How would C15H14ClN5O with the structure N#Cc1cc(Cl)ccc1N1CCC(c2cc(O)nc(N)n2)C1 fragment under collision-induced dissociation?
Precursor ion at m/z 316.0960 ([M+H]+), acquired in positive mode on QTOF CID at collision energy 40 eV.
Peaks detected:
109.0770:84[C6H9N2+] 110.0610:310 152.0828:999 165.0221:164[C8H6ClN2+] 229.0535:88 255.0329:88[C14H8ClN2O+] 257.0485:117[C14H10ClN2O+] 314.0817:108
Collision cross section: 167.8
